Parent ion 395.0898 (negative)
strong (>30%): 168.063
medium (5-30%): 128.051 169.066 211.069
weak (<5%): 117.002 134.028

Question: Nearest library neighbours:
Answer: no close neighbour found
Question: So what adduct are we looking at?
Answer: [M+HCOO]-
Question: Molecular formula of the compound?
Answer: C14H17F3N2O3S
Question: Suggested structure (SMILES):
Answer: O=C(NC1CCS(=O)(=O)C1)NC(Cc1ccccc1)C(F)(F)F
Question: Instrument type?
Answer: Bruker timsTOF Pro 2
Question: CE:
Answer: 40 eV
Question: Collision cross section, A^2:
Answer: 179.8
